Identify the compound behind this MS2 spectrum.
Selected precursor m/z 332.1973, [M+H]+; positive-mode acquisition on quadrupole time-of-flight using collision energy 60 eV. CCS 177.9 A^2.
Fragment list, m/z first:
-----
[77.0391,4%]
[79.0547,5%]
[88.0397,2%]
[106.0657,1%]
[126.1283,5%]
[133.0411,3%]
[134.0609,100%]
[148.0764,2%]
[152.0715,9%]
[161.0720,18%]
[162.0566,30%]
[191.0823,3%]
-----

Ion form [M+H]+; neutral M computed as 332.1973 - 1.0073 = 331.1900.
Even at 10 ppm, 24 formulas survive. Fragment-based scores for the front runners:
C11H25N9OS -0.8 ppm, 87%
C18H25N3O3 +1.3 ppm, 100%
C12H26N7O2P +4.4 ppm, 70%
C11H22FN9O2 +6.0 ppm, 72%
C14H21N9O +9.4 ppm, 78%
Best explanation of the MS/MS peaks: C18H25N3O3 (+1.3 ppm, RDBE 8).
Which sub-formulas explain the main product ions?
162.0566 C9H8NO2+, loss of C9H18N2O
161.0720 C9H9N2O+, loss of C9H17NO2
152.0715 C8H10NO2+, loss of C10H16N2O
134.0609 C8H8NO+, loss of C10H18N2O2
79.0547 C6H7+, loss of C12H19N3O3
Verdict: 3-(2-methylpropyl)-4-{2H,3H,4H-pyrano[2,3-c]pyridine-6-carbonyl}-1,4-diazepan-2-one, formula C18H25N3O3, SMILES CC(C)CC1C(=O)NCCCN1C(=O)c1cc2c(cn1)OCCC2.
